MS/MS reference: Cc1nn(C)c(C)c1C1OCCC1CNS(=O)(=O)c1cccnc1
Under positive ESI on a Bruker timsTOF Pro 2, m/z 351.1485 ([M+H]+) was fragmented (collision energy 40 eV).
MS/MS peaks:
78.035; 51.7 | 83.050; 21.2 | 111.093; 25.6 | 123.093; 3.0 | 141.997; 72.8 | 144.012; 7.8 | 150.116; 3.5 | 151.124; 8.6 |
163.125; 7.6 | 171.023; 100.0 | 179.119; 6.2 | 181.135; 41.6
